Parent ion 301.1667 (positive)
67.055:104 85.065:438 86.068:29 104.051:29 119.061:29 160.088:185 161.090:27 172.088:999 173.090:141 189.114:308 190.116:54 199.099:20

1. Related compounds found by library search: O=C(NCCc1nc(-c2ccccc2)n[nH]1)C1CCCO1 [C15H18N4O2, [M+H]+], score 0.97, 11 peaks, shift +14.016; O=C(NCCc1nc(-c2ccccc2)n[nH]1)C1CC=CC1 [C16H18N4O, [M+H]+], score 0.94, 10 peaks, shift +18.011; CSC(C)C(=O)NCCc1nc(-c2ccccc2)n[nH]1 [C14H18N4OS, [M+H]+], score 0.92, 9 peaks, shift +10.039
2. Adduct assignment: [M+H]+
3. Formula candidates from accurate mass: C16H20N4O2 (+2.7 ppm), C14H25N2O3P (-2.9 ppm), C8H25ClN8S (-5.7 ppm), C10H25ClN4O4 (+10.0 ppm); 25 CHNOPSFCl formulas within 10 ppm
4. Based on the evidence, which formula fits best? C16H20N4O2
5. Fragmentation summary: 189.114 C10H13N4+, 172.088 C10H10N3+, 160.088 C9H10N3+, 85.065 C5H9O+, 67.055 C5H7+
6. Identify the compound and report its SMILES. c1(-c2ccccc2)n[nH]c(CCNC(=O)C2CCC(C)O2)n1
7. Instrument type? Bruker timsTOF Pro 2
8. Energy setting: 40 eV
9. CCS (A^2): 174.2
